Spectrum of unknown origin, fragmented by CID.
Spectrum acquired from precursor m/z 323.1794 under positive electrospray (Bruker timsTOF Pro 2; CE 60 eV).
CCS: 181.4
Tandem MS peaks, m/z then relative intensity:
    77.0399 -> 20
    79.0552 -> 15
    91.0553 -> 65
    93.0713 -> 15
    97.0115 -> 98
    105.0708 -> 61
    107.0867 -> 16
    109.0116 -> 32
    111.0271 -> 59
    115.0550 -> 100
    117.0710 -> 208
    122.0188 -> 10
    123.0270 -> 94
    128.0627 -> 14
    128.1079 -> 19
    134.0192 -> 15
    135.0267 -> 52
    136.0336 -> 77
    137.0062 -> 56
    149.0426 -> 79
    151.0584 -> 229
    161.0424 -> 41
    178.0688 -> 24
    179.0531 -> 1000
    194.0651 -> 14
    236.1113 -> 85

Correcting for [M+H]+, the parent compound comes out at 323.1794 - 1.0073 = 322.1721 Da.
10 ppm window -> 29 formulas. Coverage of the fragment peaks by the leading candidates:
C17H26N2O2S +1.9 ppm, 97%
C14H24F2N2O4 +5.3 ppm, 72%
C12H24F2N6S -9.3 ppm, 75%
Under C17H26N2O2S, m/z 128.1079 reads as C7H14NO+; under C12H24F2N6S it has no valid formula.
Selected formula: C17H26N2O2S (error +1.9 ppm, RDBE 6).
MS2 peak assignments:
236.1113 C13H18NOS+, loss of morpholine (C4H9NO)
179.0531 C10H11OS+, loss of C7H16N2O
151.0584 C9H11S+, loss of C8H16N2O2
149.0426 C9H9S+, loss of C8H18N2O2
136.0336 C8H8S+, loss of C9H19N2O2
123.0270 C7H7S+, loss of C10H20N2O2
97.0115 C5H5S+, loss of C12H22N2O2
Thus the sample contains 6-methyl-N-[1-(morpholin-4-yl)propan-2-yl]-4,5,6,7-tetrahydro-1-benzothiophene-3-carboxamide (C17H26N2O2S), drawn as CC1CCc2c(C(=O)NC(C)CN3CCOCC3)csc2C1.
